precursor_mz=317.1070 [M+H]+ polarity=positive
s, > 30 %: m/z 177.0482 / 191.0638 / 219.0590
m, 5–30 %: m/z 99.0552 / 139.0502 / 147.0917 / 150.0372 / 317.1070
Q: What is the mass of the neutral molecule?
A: 316.0994
Q: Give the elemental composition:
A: C15H16N4O2S
Q: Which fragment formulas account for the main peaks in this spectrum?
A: 219.0590 C11H11N2OS+; 191.0638 C10H11N2S+; 177.0482 C9H9N2S+; 147.0917 C9H11N2+; 99.0552 C4H7N2O+
Q: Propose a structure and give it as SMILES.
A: Cc1cc(NC(=O)CSc2nc3cc(C)c(C)cc3[nH]2)no1
Q: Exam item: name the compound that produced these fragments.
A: 2-[(5,6-dimethyl-1H-benzimidazol-2-yl)sulfanyl]-N-(5-methyl-1,2-oxazol-3-yl)acetamide
Q: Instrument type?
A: Orbitrap ID-X
Q: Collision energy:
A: stepped or merged NCE 20/30/60
